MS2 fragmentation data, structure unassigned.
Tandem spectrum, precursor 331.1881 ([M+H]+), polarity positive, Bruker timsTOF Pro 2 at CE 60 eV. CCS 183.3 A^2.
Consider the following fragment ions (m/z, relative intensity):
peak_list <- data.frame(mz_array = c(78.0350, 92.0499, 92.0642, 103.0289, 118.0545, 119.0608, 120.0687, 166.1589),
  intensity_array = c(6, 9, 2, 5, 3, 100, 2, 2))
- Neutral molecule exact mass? 330.1804
- Elemental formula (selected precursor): C16H23N6O2+
- Dominant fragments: 119.0608 C7H7N2+, 103.0289 C6H3N2+, 92.0499 C6H6N+, 78.0350 C5H4N+
- Composition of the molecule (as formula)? C16H22N6O2
- Ring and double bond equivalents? 9
- SMILES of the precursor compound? CCn1c(C2CC(OC)CN2Cc2cc(C#N)n(C)c2)n[nH]c1=O
